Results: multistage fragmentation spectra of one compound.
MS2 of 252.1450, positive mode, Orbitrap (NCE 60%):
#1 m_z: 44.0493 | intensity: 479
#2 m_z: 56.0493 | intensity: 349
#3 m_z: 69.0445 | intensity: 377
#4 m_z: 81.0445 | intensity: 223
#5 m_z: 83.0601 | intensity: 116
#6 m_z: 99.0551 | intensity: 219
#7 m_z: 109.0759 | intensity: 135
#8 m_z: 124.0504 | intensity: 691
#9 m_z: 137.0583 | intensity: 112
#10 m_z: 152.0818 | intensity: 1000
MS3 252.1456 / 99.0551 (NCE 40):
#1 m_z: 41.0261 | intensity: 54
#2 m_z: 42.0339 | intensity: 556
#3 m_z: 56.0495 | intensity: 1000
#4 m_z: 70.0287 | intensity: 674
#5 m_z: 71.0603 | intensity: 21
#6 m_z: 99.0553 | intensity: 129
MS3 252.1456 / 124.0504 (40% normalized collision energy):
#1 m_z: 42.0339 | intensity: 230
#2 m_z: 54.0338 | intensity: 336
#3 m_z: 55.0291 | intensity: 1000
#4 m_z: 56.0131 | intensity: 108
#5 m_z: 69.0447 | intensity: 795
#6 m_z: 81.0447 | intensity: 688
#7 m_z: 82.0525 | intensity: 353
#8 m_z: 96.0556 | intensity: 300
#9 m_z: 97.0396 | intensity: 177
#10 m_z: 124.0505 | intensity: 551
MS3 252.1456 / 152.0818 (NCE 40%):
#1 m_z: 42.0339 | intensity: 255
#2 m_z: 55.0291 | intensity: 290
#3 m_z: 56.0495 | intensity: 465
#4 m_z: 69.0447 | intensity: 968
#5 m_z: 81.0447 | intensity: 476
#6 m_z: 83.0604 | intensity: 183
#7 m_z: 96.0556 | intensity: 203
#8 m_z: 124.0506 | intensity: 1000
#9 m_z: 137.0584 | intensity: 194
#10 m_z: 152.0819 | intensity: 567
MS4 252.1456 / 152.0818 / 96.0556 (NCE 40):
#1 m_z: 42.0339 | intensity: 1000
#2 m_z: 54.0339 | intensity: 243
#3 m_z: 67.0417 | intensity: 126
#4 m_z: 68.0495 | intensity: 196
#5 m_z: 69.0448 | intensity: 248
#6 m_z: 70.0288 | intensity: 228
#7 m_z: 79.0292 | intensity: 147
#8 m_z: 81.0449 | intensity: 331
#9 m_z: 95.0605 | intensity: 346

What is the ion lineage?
C11H18N5O2+, minus C7H11N3O gives C4H7N2O+
C11H18N5O2+, minus C6H12N2O gives C5H6N3O+
C11H18N5O2+, minus C4H8N2O gives C7H10N3O+, minus C3H4O gives C4H6N3+
Q: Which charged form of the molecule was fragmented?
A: [M+H]+
Q: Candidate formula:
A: C11H17N5O2
Q: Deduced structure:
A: CCc1nn(C)cc1NC(=O)N1CCNC(=O)C1
